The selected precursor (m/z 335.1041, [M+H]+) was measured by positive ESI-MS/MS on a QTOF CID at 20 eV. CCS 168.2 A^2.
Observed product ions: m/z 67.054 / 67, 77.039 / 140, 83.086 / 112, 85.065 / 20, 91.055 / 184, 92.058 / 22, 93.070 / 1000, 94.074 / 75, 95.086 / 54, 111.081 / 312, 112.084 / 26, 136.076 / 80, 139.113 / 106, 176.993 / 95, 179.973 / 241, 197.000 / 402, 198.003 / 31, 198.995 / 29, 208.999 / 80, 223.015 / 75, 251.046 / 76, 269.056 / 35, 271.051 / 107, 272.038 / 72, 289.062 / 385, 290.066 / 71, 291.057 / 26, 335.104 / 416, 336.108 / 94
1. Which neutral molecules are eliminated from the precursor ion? C2H6O (ethanol) to 289.062
2. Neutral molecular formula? C14H17F3N2O2S
3. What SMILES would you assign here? CCOC1CC(NC(=O)c2ncsc2C(F)(F)F)C12CCC2
